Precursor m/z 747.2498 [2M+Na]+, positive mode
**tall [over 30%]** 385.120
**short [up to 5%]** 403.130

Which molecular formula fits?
C18H22N2O4S
Which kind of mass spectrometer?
Bruker timsTOF Pro 2
Energy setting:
60 eV
Collision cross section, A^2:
261.1
